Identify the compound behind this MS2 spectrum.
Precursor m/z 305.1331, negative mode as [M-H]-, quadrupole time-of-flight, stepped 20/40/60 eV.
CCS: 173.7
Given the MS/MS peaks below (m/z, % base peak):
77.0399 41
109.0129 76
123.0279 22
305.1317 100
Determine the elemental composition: C16H22N2O2S. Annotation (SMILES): CC(C)(NC(=O)CSc1ccccc1)C(=O)N1CCCC1.
